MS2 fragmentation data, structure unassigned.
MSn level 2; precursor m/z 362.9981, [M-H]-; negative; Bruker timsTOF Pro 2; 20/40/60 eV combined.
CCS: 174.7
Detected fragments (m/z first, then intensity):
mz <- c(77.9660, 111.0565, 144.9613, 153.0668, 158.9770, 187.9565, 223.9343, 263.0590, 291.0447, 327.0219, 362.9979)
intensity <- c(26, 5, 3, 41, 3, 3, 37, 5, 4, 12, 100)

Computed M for [M-H]-: 362.9981 + 1.0073 = 364.0054
There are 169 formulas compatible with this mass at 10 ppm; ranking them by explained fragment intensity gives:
C12H14ClN2O5PS +1.2 ppm, 76%
C13H14Cl2N2O4S +0.7 ppm, 75%
C8H11ClF2N4O6S -0.6 ppm, 74%
C9H15ClFN2O6PS -2.0 ppm, 74%
C10H16ClF2N2O2PS2 +1.7 ppm, 68%
Candidate C13H14Cl2N2O4S preferred (+0.7 ppm, RDBE 7); candidates such as C12H14ClN2O5PS achieve the same coverage only with more heteroatom kinds.
The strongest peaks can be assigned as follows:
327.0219 C13H12ClN2O4S-, loss of hydrogen chloride (ClH)
291.0447 C13H11N2O4S-, loss of Cl2H2
223.9343 C6H4Cl2NO2S-, loss of C7H9NO2
187.9565 C6H3ClNO2S-, loss of C7H10ClNO2
153.0668 C7H9N2O2-, loss of C6H4Cl2O2S
111.0565 C5H7N2O-, loss of C8H6Cl2O3S
77.9660 NO2S-, loss of C13H13Cl2NO2
Cleavage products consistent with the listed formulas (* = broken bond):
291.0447 *c1cccc(*)c1S(=O)(=O)NC1CC(=O)N(C(C)C)C1=O
223.9343 *NS(=O)(=O)c1c(Cl)cccc1Cl
153.0668 *NC1CC(=O)N(C(C)C)C1=O
77.9660 *NS(*)(=O)=O
Everything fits c1(Cl)cccc(Cl)c1S(=O)(=O)NC1CC(=O)N(C(C)C)C1=O, a C13H14Cl2N2O4S molecule.
